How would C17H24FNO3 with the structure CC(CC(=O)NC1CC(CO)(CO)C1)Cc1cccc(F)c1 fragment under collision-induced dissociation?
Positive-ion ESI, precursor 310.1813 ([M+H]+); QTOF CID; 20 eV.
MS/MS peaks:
77.038 = 33
79.054 = 219
96.081 = 242
97.065 = 277
109.045 = 80
114.092 = 160
132.102 = 863
151.092 = 45
161.077 = 90
179.087 = 999
196.113 = 582
274.160 = 66
292.171 = 289
310.181 = 614
CCS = 170.7
